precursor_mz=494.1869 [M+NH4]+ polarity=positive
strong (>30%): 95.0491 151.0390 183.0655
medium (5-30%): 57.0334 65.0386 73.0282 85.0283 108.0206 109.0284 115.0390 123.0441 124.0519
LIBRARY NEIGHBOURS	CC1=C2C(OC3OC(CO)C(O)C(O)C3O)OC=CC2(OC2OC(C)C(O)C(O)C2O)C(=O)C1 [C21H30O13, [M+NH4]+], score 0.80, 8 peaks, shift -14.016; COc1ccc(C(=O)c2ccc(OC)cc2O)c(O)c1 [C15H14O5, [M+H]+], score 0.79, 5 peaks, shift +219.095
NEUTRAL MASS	476.1530
FORMULA	C20H28O13
SMILES	COC(=O)c1ccc(OC)cc1OC1OC(COC2OCC(O)C(O)C2O)C(O)C(O)C1O
NAME	Primeverin
INSTRUMENT	Orbitrap ID-X, MSn scans merged into one pseudo-MS2
COLLISION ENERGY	NCE 15/20/40/60 merged
